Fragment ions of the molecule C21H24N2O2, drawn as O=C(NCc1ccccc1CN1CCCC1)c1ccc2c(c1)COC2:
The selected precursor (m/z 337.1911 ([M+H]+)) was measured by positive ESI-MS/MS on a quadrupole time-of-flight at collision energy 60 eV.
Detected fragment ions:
mz,intensity,formula
178.078,22,
147.044,201,C9H7O2+
119.049,685,C8H7O+
118.066,25,C8H8N+
105.070,133,C8H9+
103.055,23,C8H7+
91.054,999,C7H7+
79.054,20,C6H7+
77.038,22,C6H5+
65.039,37,C5H5+
Collision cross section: 185.8
